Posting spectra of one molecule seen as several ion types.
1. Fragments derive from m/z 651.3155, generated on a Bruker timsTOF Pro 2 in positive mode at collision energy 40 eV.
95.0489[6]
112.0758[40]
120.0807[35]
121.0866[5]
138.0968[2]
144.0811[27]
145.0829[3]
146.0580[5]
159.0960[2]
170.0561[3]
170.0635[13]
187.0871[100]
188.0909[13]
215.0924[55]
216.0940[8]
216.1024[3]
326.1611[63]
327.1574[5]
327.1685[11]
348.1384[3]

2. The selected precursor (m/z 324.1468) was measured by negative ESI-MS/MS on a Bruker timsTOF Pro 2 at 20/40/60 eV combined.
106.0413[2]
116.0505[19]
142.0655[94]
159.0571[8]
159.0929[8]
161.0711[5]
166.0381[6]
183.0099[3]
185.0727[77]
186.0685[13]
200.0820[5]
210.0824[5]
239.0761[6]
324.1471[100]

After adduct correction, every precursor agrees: 325.1541 from 651.3155 as [2M+H]+, 325.1541 from 324.1468 as [M-H]-.
FORMULA: C17H19N5O2
FRAGMENTS: from the [2M+H]+ precursor, 326.1611 C17H20N5O2+; 215.0924 C11H11N4O+; 144.0811 C10H10N+; 120.0807 C8H10N+; 112.0758 C6H10NO+
SMILES: CC(NC(=O)C=C1CCC1)c1ccc(-n2cc(C(N)=O)nn2)cc1
